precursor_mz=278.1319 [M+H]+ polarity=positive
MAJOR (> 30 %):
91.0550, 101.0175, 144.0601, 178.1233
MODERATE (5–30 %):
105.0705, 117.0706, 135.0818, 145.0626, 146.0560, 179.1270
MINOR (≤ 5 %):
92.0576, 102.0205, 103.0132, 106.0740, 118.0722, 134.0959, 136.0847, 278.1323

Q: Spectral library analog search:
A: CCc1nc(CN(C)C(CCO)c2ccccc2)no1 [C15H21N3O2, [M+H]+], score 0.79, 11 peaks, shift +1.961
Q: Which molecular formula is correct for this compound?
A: C14H19N3OS
Q: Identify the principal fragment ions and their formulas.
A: 178.1233 C11H16NO+, 144.0601 C5H10N3S+, 101.0175 C3H5N2S+
Q: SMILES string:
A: Cc1nnc(CN(C)C(CCO)c2ccccc2)s1
Q: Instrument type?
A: Bruker timsTOF Pro 2
Q: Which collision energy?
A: 20 eV
Q: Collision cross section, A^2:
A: 162.3
